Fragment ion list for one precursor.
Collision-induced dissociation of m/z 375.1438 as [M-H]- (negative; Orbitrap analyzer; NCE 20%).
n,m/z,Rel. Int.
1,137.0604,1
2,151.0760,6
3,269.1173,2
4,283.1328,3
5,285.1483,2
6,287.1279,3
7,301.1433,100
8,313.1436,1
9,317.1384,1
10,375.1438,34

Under [M-H]-, neutral M equals 375.1438 + 1.0073 = 376.1511 Da.
53 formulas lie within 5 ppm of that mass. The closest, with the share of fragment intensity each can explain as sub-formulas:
C14H25N4O6P -0.3 ppm, 99%
C15H25ClN4O5 -0.7 ppm, 99%
C13H21FN6O6 +1.1 ppm, 99%
C11H23F3N6O3S +1.7 ppm, 99%
C20H24O7 -3.0 ppm, 100%
Of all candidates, C20H24O7 explains the product ions best (-3.0 ppm, RDBE 9).
Major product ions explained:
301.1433 C18H21O4-, loss of C2H2O3
151.0760 C9H11O2-, loss of C11H12O5
Annotation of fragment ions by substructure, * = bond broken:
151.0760 *CC1C(C)=CC(=O)C(O)C1(*)C
Annotated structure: Ailanthone (C20H24O7), O=C1CC2C(=C)C(O)C3(O)OCC24C(CC2C(C)=CC(=O)C(O)C2(C)C34)O1
Exact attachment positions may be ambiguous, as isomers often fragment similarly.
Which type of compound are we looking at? Prenol lipids / Terpene lactones
